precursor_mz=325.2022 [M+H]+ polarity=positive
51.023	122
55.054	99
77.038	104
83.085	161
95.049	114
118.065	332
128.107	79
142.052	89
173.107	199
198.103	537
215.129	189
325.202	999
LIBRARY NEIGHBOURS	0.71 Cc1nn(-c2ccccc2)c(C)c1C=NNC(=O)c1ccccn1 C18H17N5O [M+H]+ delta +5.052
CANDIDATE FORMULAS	C19H24N4O (-0.3 ppm), C9H22F2N10O (+1.0 ppm), C11H26ClFN8 (-1.2 ppm), C19H32S2 (+1.2 ppm), C12H21FN10 (+4.5 ppm); 12 CHNOPSFCl formulas within 5 ppm
FORMULA	C19H24N4O
SMILES	Cc1nn(-c2ccccc2)c(C)c1C=NNC(=O)C1CCCCC1
INSTRUMENT	Orbitrap ID-X, MSn scans merged into one pseudo-MS2
COLLISION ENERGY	NCE 20/40/45/60 merged
